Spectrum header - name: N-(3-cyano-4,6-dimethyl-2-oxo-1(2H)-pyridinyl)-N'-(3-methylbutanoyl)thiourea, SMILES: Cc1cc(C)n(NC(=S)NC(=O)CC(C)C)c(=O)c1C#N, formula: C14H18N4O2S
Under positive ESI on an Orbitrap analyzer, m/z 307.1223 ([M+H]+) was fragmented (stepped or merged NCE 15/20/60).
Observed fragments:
206.0383 100 C9H8N3OS+
149.0706 37 C8H9N2O+
148.0627 31 C8H8N2O+
223.0650 23 C9H11N4OS+
57.0696 22 C4H9+
120.0678 14 C7H8N2+
85.0645 8 C5H9O+
119.0599 8 C7H7N2+
164.0817 5 C8H10N3O+
131.0599 5 C8H7N2+
104.0490 4 C7H6N+
307.1222 4 C14H19N4O2S+
